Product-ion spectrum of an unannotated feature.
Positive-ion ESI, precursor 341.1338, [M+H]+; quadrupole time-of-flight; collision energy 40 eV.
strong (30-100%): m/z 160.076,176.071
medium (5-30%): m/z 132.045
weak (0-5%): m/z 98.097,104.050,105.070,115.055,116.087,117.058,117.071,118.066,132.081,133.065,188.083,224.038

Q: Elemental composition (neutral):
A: C16H21FN2O3S
Q: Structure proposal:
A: CC1(F)CCCN(S(=O)(=O)c2ccc(N3CCCC3=O)cc2)C1
